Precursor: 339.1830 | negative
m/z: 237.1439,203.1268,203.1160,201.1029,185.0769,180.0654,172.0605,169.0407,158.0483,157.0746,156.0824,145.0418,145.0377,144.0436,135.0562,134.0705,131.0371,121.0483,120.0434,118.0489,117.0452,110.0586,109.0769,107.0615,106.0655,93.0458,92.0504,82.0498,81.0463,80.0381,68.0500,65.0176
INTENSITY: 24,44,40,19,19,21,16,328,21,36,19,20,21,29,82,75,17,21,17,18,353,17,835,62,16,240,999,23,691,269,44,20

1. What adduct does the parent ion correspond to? [M-H]-
2. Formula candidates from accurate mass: C19H24N4O2 (+1.0 ppm), C14H25ClN8 (+3.5 ppm), C18H28O6 (+5.0 ppm); 38 CHNOPSFCl formulas within 10 ppm
3. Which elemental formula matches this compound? C19H24N4O2
4. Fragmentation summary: 169.0407 C10H5N2O-; 135.0562 C7H7N2O-; 117.0452 C7H5N2-; 109.0769 C6H9N2-; 93.0458 C5H5N2-; 92.0504 C6H6N-; 81.0463 C4H5N2-; 80.0381 C4H4N2-
5. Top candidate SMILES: O=C(c1ccccc1NC(=O)c1cc(CCC)n[nH]1)N1CCCCC1
6. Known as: N-[2-(piperidine-1-carbonyl)phenyl]-3-propyl-1H-pyrazole-5-carboxamide
7. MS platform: Bruker timsTOF Pro 2
8. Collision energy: 60 eV
9. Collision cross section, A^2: 185.3
